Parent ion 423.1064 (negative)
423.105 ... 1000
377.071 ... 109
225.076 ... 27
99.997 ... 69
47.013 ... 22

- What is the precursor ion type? [M+Cl]-
- Candidate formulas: C17H24O10 (+0.1 ppm), C11H17FN10O5 (+0.7 ppm), C14H22ClFN8S (+2.4 ppm), C16H28ClF2O4P (-3.0 ppm), C17H26FN2O3PS (-4.1 ppm); 61 CHNOPSFCl formulas within 5 ppm
- Formula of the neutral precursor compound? C17H24O10
- To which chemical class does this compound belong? Terpene glycosides
- Resolved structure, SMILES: COC(=O)C1=COC(OC2OC(CO)C(O)C(O)C2O)C2C(C)CC(=O)C12
- Best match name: Verbenalin
- Instrument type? Orbitrap ID-X
- Energy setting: merged NCE 15/20/60
